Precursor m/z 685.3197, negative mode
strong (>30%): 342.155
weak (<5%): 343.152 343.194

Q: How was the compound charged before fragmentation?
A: [2M-H]-
Q: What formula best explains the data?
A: C15H20F3N5O
Q: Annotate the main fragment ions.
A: 342.155 C15H19F3N5O-
Q: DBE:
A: 7
Q: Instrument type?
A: Bruker timsTOF Pro 2
Q: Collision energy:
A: 40 eV
Q: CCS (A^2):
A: 240.5
